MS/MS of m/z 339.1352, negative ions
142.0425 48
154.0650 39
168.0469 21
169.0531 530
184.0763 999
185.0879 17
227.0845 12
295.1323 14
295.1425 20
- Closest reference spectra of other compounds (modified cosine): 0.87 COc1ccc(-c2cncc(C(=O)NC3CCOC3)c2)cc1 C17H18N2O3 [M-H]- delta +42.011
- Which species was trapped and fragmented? [M-H]-
- Deduce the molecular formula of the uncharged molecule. C19H20N2O4
- Identify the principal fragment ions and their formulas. 184.0763 C12H10NO-, 169.0531 C11H7NO-, 154.0650 C11H8N-
- How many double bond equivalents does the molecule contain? 11
- Candidate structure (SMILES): COc1ccc(-c2cncc(C(=O)N3CCC(C)(C(=O)O)C3)c2)cc1
- Instrument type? Bruker timsTOF Pro 2
- Which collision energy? 40 eV
- CCS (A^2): 201.7
